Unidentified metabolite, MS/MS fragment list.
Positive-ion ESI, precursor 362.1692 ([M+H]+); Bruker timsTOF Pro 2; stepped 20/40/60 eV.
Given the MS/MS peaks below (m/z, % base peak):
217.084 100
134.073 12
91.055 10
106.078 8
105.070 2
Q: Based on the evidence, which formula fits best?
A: C16H22F3N3O3
Q: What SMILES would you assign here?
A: Cc1cc(CN(C)C(C)C(=O)NC(N)=O)cc(C)c1OCC(F)(F)F
Q: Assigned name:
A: [2-({[3,5-dimethyl-4-(2,2,2-trifluoroethoxy)phenyl]methyl}(methyl)amino)propanoyl]urea
